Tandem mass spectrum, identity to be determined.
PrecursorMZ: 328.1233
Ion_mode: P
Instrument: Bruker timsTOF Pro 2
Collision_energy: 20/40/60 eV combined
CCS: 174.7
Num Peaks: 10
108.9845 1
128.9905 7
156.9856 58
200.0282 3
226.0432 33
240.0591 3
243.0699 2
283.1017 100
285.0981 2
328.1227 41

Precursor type [M+H]+; M(neutral) = 328.1233 - 1.0073 = 327.1160 Da.
Formula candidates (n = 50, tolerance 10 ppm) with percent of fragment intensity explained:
C16H17N5OS +2.0 ppm, 96%
C15H19ClFN3O2 +3.2 ppm, 99%
C14H19FN3O3P +3.7 ppm, 99%
C18H18ClN3O +6.7 ppm, 96%
C17H18N3O2P +7.2 ppm, 99%
In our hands C15H19ClFN3O2 and C17H18N3O2P covered the product ions equally; we went with C15H19ClFN3O2 (+3.2 ppm, RDBE 7).
Peak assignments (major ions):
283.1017 C14H17ClFN2O+, loss of formamide (or NH3 + CO) (CH3NO)
240.0591 C12H12ClFNO+, loss of C3H8N2O
226.0432 C11H10ClFNO+, loss of C4H10N2O
200.0282 C9H8ClFNO+, loss of C6H12N2O
156.9856 C7H3ClFO+, loss of C8H17N3O
128.9905 C6H3ClF+, loss of C9H17N3O2
Pieces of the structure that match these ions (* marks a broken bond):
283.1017 *C(C)(C)N1CCN(C(=O)c2c(F)cccc2Cl)CC1
226.0432 *CCN(CC*)C(=O)c1c(F)cccc1Cl
156.9856 *C(=O)c1c(F)cccc1Cl
128.9905 *c1c(F)cccc1Cl
Confirmed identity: 2-[4-(2-chloro-6-fluorobenzoyl)piperazin-1-yl]-2-methylpropanamide, C15H19ClFN3O2, C1CN(C(=O)c2c(F)cccc2Cl)CCN1C(C)(C)C(N)=O
